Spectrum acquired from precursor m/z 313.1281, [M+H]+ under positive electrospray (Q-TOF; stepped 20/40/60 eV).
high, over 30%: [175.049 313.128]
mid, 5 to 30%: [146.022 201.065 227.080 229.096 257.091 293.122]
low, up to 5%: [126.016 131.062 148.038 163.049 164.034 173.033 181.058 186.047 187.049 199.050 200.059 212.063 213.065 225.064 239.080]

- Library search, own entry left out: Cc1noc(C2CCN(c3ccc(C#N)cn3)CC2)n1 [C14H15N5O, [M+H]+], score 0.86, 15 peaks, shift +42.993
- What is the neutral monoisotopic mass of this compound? 312.1198
- Molecular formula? C14H15F3N4O
- Peak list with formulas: 293.122 C14H15F2N4O+; 229.096 C11H12F3N2+; 227.080 C11H10F3N2+; 201.065 C9H8F3N2+; 175.049 C7H6F3N2+; 146.022 C6H3F3N+
- What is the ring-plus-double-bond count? 8
- Report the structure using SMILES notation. Cc1noc(C2CCN(c3ccc(C(F)(F)F)cn3)CC2)n1
